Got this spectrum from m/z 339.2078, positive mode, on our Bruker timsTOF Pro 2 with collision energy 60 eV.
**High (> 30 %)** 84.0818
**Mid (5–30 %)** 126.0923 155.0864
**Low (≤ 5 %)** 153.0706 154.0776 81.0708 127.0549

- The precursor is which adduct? [M+H]+
- Monoisotopic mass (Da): 338.1994
- Molecular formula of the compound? C21H26N2O2
- Formula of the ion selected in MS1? C21H27N2O2+
- Major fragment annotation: 155.0864 C12H11+, 126.0923 C7H12NO+, 84.0818 C5H10N+
- Hallmark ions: 84.0818 = tetrahydropyridinium (piperidine type)
- Structure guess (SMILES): c1(CCNC(=O)CC2CCCCN2C(C)=O)cccc2ccccc12
- Molecule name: 2-(1-acetylpiperidin-2-yl)-N-[2-(naphthalen-1-yl)ethyl]acetamide
